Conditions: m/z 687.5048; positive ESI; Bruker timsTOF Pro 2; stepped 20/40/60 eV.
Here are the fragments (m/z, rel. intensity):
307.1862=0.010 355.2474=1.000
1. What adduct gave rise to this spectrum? [2M+Na]+
2. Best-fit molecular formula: C19H32N4O
